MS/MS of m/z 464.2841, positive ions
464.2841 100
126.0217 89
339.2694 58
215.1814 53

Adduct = [M+H-2H2O]+
Neutral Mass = 499.2968
Formula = C26H45NO6S
Precursor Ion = C26H42NO4S+
Class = Steroids and steroid derivatives / Bile acids, alcohols and derivatives
Np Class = Terpenoids / Steroids / Cholane steroids
Smiles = CC(CCC(=O)NCCS(=O)(=O)O)C1CCC2C3CCC4CC(O)CCC4(C)C3CC(O)C12C
Name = Taurodeoxycholic acid
Instrument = Orbitrap ID-X
Collision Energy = 20% (normalized)
